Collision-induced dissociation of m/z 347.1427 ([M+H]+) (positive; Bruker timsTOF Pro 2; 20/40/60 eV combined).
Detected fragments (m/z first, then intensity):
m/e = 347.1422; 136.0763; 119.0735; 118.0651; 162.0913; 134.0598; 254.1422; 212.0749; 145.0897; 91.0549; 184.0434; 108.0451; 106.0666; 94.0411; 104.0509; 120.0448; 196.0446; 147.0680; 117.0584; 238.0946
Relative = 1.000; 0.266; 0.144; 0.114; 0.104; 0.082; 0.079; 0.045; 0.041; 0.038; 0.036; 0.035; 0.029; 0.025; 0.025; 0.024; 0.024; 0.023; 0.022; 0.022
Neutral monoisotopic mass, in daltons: 346.1351. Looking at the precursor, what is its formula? C18H23N2O3S+. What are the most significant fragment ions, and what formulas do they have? 254.1422 C16H18N2O+; 212.0749 C10H14NO2S+; 162.0913 C10H12NO+; 145.0897 C10H11N+; 136.0763 C8H10NO+; 134.0598 C8H8NO+; 119.0735 C8H9N+; 118.0651 C8H8N+. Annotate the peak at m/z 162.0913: C10H12NO+. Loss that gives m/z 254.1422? C2H5O2S. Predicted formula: C18H22N2O3S. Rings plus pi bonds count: 9. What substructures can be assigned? phenol, aniline nitrogen, benzene ring, piperazine. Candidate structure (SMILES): C1CN(c2ccc(S(=O)(=O)CC)cc2)CCN1c1ccc(O)cc1.
